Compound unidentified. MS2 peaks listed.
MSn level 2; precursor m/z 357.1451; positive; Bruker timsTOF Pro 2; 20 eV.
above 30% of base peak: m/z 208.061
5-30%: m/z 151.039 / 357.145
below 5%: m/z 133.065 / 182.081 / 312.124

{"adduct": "[M+H]+", "neutral_mass": "356.1372", "formula": "C19H20N2O5", "rdbe": "11", "groups": "amide; methoxy; benzene ring", "smiles": "COc1cc(C(=O)NC2COc3ccccc3C2)ccc1OCC(N)=O"}
